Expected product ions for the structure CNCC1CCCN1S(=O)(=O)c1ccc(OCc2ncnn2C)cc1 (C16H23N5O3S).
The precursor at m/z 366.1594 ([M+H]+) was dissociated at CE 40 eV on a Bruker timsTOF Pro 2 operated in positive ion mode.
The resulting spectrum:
# mz Abund
84.0814 4
96.0563 100
98.0969 7
160.0875 4
170.0719 3
188.0829 16
204.0780 6
252.0449 36
335.1173 4
CCS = 189.1
